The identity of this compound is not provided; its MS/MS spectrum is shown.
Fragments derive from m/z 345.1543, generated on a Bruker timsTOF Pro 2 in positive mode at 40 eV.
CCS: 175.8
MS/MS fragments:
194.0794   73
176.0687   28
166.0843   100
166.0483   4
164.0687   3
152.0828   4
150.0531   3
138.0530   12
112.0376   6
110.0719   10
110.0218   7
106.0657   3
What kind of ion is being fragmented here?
[M+H]+
Candidate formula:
C15H19F3N4O2
Candidate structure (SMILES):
CC(=O)Nc1cccnc1NC(=O)C1CCN(CC(F)(F)F)CC1
Chemical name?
N-(3-acetamidopyridin-2-yl)-1-(2,2,2-trifluoroethyl)piperidine-4-carboxamide
